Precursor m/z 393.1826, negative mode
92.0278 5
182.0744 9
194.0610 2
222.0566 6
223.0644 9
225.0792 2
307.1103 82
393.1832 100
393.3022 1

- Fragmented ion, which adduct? [M-H]-
- Mass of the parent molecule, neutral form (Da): 394.1893
- Which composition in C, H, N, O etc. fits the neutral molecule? C23H26N2O4
- For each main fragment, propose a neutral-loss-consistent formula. 307.1103 C18H15N2O3-; 223.0644 C14H9NO2-; 222.0566 C14H8NO2-; 92.0278 C6H4O-
- SMILES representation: C(c1cccc(NC(=O)c2ccc(OCC3CCCO3)cc2)c1)N1CCCC1=O
- MS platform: Bruker timsTOF Pro 2
- Which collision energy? stepped 20/40/60 eV
- CCS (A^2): 215.2
